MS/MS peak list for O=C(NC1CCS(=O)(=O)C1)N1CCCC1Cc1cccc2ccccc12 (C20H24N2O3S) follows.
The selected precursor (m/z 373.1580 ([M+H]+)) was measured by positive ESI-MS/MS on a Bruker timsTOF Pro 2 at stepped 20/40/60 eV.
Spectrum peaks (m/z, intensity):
major, 30-100%: m/z 141.070 238.124
moderate, 5-30%: m/z 70.066 153.070 155.049 167.086 220.113 373.159
minor, 0-5%: m/z 136.043 165.070 166.077 231.081
CCS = 180.6
